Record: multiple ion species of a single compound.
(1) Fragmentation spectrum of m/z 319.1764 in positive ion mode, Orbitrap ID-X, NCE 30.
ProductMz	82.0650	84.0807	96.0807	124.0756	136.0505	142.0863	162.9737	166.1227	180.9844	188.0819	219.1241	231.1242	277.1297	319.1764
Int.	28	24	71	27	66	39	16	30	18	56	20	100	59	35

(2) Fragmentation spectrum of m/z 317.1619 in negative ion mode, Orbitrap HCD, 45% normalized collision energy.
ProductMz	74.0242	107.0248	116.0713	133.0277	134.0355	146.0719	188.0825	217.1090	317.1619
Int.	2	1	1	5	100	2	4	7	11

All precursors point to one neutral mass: 318.1691 from 319.1764 as [M+H]+, 318.1692 from 317.1619 as [M-H]-.
What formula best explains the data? C16H22N4O3. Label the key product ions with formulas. from the [M+H]+ precursor, 277.1297 C13H17N4O3+, 231.1242 C12H15N4O+, 188.0819 C10H10N3O+, 136.0505 C6H6N3O+, 96.0807 C6H10N+. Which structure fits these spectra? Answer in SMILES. CCCOCC(=O)N1CCC(n2c(=O)[nH]c3cccnc32)CC1.
